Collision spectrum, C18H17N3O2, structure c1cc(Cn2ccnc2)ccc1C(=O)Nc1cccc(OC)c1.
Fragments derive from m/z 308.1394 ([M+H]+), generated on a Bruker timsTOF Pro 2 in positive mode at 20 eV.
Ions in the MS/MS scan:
# > 30 %
119.0494 / 240.1020 / 308.1395
# 5–30 %
118.0414 / 212.1070
Collision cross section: 184.3
